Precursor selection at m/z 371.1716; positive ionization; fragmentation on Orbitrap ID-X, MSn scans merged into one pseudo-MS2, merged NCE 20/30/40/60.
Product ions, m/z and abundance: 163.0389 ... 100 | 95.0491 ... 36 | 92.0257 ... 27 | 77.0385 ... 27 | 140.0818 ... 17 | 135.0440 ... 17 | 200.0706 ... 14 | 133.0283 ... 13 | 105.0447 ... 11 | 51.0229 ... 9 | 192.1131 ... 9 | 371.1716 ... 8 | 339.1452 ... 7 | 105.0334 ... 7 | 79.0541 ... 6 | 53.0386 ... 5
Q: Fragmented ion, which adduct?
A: [M+H]+
Q: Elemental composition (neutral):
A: C19H22N4O4
Q: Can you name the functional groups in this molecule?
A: ester; amide; methoxy; benzene ring; pyrrolidine
Q: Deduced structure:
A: COC(=O)c1ccccc1C(=O)N1CCC(Oc2ccc(N(C)C)nn2)C1
